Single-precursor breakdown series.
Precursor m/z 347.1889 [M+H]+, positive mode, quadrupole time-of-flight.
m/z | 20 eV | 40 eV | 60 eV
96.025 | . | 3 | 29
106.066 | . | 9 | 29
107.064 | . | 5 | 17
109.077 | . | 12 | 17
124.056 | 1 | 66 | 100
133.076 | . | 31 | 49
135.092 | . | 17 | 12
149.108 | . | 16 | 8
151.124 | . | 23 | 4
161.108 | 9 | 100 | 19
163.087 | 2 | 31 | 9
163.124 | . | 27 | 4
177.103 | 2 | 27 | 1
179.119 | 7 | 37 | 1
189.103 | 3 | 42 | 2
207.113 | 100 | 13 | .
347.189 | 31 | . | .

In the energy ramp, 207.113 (C11H15N2O2+) starts as the base peak and 124.056 (C7H7FN+) ends as it.
Q: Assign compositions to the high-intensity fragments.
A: 207.113 C11H15N2O2+; 163.087 C9H11N2O+; 133.076 C8H9N2+; 124.056 C7H7FN+; 106.066 C7H8N+; 96.025 C5H3FN+
Q: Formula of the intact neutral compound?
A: C18H23FN4O2
Q: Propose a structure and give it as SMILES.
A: CCn1cc(C(=O)NC(C)c2cncc(F)c2)c(C2CCOCC2)n1
Q: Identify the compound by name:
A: 1-ethyl-N-[(1S)-1-(5-fluoropyridin-3-yl)ethyl]-3-(oxan-4-yl)-1H-pyrazole-4-carboxamide
